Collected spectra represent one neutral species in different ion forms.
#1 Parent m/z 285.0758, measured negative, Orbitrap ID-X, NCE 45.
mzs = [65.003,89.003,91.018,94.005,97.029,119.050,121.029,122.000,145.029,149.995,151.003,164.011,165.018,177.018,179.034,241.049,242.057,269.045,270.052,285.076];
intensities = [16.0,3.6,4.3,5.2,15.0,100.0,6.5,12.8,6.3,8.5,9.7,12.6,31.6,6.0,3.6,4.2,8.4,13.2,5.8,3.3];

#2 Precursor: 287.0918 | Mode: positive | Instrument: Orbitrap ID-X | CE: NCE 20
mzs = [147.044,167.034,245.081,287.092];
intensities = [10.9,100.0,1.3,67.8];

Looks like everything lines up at 286.0831 from 285.0758 as [M-H]-, 286.0845 from 287.0918 as [M+H]+ neutral.
- Top-ranked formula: C16H14O5
- Major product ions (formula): from the [M+H]+ precursor, 167.034 C8H7O4+; 147.044 C9H7O2+
- So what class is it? Phenylpropanoids and polyketides > Linear 1,3-diarylpropanoids
- Give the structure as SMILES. c1cc(C=CC(=O)c2c(O)cc(O)cc2OC)ccc1O
- Which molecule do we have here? Helichrysetin
